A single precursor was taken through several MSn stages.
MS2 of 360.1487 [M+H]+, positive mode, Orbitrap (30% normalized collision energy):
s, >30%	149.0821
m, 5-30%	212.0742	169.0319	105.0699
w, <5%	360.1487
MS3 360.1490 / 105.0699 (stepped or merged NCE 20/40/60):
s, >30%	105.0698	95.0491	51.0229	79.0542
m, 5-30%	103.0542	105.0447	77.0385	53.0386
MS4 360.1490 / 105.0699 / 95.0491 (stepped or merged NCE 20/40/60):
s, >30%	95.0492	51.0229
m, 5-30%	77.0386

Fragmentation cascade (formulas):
C17H22N5O2S+, minus C9H13N5O2S gives C8H9+
formula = C17H21N5O2S
smiles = Cc1cc2c(NC(C)c3cccc(S(=O)(=O)N(C)C)c3)nccn2n1
name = N,N-dimethyl-3-[1-({2-methylpyrazolo[1,5-a]pyrazin-4-yl}amino)ethyl]benzene-1-sulfonamide
